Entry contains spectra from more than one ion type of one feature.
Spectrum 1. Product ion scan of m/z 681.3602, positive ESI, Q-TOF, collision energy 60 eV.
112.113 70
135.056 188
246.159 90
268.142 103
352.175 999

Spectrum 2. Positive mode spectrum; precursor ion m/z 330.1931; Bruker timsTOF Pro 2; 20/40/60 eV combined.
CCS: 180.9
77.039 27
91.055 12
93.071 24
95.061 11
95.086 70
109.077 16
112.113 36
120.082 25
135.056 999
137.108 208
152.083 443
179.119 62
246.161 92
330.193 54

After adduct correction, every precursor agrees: 329.1855 from 681.3602 as [2M+Na]+, 329.1858 from 330.1931 as [M+H]+.
{"formula": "C17H23N5O2", "fragments": "from the [M+H]+ precursor, 246.161 C14H20N3O+; 152.083 C7H10N3O+; 137.108 C8H13N2+; 135.056 C7H7N2O+; 95.086 C7H11+", "smiles": "Cc1nc(C2(NC(=O)c3n[nH]c4c3CCC4)CCCCCC2)no1"}
